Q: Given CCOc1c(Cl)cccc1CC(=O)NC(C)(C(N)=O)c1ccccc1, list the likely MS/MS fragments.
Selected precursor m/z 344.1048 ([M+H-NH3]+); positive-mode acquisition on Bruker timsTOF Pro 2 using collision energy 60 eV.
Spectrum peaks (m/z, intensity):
m/e | Abund
77.039 | 19
79.055 | 3
103.054 | 2
105.033 | 5
113.015 | 16
120.081 | 100
141.011 | 38
169.005 | 5
